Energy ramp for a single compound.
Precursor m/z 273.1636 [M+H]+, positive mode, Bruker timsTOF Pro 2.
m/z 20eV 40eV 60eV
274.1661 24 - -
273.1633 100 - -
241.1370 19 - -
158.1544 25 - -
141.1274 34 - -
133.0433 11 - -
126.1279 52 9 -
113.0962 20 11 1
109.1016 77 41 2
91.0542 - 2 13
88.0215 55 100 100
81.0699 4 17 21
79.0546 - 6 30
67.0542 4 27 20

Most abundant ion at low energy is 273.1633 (C13H25N2O2S+); at high energy it is 88.0215 (C3H6NS+).
fragments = 241.1370 C12H21N2OS+, 158.1544 C9H20NO+, 141.1274 C9H17O+, 133.0433 C4H9N2OS+, 126.1279 C8H16N+, 113.0962 C7H13O+, 109.1016 C8H13+, 91.0542 C7H7+
formula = C13H24N2O2S
smiles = C1(NC(=O)C2CSCN2)CC(OC)C1(CC)CC
